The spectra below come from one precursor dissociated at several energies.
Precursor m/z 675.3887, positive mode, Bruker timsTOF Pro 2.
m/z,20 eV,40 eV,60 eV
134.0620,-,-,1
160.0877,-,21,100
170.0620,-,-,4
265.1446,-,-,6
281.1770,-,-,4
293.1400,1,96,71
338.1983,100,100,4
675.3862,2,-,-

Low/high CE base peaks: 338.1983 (C19H24N5O+) / 160.0877 (C9H10N3+).
ADDUCT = [2M+H]+
FRAGMENTS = 338.1983 C19H24N5O+, 293.1400 C17H17N4O+, 160.0877 C9H10N3+
FORMULA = C19H23N5O
NAME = 4-[({5,7-dimethylimidazo[1,2-a]pyrimidin-2-yl}methyl)amino]-N,N,2-trimethylbenzamide
SMILES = Cc1cc(C)n2cc(CNc3ccc(C(=O)N(C)C)c(C)c3)nc2n1
